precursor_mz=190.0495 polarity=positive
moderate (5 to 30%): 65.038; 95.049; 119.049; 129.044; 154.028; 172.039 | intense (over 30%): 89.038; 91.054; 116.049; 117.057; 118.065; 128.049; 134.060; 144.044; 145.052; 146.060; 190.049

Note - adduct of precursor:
[M+H]+
Formula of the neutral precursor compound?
C10H7NO3
Major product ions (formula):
118.065 C8H8N+; 117.057 C8H7N+; 116.049 C8H6N+
IHD?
8
Any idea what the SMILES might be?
O=C(O)c1cccc(-c2cnco2)c1
Title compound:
3-(1,3-oxazol-5-yl)benzoic Acid
Instrument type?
Orbitrap ID-X
Collision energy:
NCE 60%
